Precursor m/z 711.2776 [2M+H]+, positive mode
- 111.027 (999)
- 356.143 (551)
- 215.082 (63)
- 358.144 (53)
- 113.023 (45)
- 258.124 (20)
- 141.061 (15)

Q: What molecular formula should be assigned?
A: C19H21N3O2S
Q: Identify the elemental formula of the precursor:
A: C38H43N6O4S2+
Q: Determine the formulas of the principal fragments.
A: 215.082 C12H11N2O2+, 111.027 C6H7S+
Q: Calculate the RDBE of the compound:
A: 11
Q: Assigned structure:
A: c1cccc2c(=O)n(CCC)nc(C(=O)N(C)Cc3sccc3C)c12
Q: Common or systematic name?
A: N-methyl-N-[(3-methylthiophen-2-yl)methyl]-4-oxo-3-propyl-3,4-dihydrophthalazine-1-carboxamide
Q: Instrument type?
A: Bruker timsTOF Pro 2
Q: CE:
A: 20/40/60 eV combined
Q: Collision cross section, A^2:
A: 259.6
